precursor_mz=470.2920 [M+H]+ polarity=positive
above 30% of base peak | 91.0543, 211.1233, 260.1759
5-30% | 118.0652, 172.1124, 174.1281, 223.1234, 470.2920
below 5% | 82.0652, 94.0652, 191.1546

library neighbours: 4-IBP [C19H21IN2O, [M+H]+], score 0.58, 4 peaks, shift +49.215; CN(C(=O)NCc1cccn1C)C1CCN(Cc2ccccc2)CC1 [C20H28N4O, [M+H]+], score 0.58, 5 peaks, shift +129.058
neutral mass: 469.2842
formula: C29H35N5O
name: N-(1-BENZYLPIPERIDIN-4-YL)-2-{4-[1-(4-METHYLPHENYL)-1H-PYRAZOL-4-YL]-1,2,3,6-TETRAHYDROPYRIDIN-1-YL}ACETAMIDE
smiles: Cc1ccc(-n2cc(C3=CCN(CC(=O)NC4CCN(Cc5ccccc5)CC4)CC3)cn2)cc1
instrument: Orbitrap ID-X
collision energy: NCE 20/30/60 merged
